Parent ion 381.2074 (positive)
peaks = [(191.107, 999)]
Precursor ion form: [M+H]+
Which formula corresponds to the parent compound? C24H28O4
Parent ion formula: C24H29O4+
Determine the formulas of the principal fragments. 191.107 C12H15O2+
Which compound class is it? Furanones
Detected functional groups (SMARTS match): lactone
Canonical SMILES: CCCC=C1OC(=O)C2=C1CCC1C3C=C4C(=O)OC(=CCCC)C4(CC3)C21
Known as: Levistilide A
Best-known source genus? Ligusticum
Which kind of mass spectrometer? Orbitrap ID-X
Energy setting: NCE 20
